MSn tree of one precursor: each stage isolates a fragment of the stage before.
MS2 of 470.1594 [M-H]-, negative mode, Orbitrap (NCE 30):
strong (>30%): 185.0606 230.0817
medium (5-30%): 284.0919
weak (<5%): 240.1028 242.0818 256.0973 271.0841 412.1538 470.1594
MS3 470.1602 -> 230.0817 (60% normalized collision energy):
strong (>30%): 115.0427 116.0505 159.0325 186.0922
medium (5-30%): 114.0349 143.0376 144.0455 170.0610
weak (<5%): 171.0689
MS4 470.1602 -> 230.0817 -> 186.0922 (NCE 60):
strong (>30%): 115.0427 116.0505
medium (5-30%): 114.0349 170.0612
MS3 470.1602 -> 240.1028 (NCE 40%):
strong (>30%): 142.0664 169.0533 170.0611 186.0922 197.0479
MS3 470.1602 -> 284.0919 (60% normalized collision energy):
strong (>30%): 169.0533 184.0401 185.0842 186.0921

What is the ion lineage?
C28H24NO6- -(C15H12O3)-> C13H12NO3- -(CO2)-> C12H12NO-
C28H24NO6- -(C13H10O4)-> C15H14NO2-
C28H24NO6- -(C12H10O2)-> C16H14NO4-
1. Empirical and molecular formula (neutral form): C28H25NO6
2. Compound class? Diphenylethers
3. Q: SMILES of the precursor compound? CC(C)C(=O)c1cn(CC(=O)COc2ccc(Oc3ccccc3)cc2)c2ccc(C(=O)O)cc12
